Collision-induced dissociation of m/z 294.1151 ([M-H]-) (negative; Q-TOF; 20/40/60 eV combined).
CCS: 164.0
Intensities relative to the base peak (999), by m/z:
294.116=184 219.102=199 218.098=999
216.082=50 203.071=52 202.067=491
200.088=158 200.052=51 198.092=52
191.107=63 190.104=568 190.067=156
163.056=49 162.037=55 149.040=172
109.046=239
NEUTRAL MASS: 295.1220
PRECURSOR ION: C15H17FNO4-
FRAGMENTS: 218.098 C13H13FNO-, 202.067 C12H9FNO-, 200.088 C13H11FN-, 198.092 C13H12NO-, 190.104 C12H13FN-, 162.037 C9H5FNO-, 149.040 C9H6FO-, 109.046 C7H6F-
FORMULA: C15H18FNO4
GROUPS: carboxylic acid; amide; methoxy; benzene ring; pyrrolidine; aryl fluoride
SMILES: COCC1(C(=O)O)CCCN1C(=O)c1cc(F)ccc1C
